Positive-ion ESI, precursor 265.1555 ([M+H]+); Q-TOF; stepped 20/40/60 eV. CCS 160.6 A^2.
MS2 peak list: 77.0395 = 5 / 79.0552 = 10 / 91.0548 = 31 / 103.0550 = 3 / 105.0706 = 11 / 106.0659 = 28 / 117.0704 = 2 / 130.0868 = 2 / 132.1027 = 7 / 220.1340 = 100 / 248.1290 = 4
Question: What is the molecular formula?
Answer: C14H20N2O3
Question: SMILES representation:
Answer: COCC1CN(C(=O)C(N)c2ccccc2)CCO1
